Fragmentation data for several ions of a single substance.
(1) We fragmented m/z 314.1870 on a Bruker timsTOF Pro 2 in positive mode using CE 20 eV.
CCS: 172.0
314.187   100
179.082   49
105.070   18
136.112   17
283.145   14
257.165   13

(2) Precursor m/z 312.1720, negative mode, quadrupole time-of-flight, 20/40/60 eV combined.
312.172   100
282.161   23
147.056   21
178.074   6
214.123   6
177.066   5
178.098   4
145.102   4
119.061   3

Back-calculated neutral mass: 313.1797 from 314.1870 as [M+H]+; 313.1793 from 312.1720 as [M-H]-.
Formula	C18H23N3O2
Fragments	from the [M+H]+ precursor, 283.145 C17H19N2O2+; 179.082 C9H11N2O2+; 136.112 C9H14N+; 105.070 C8H9+
Smiles	C1COC(c2ncc[nH]2)C(C(=O)N(C)Cc2ccccc2C)C1
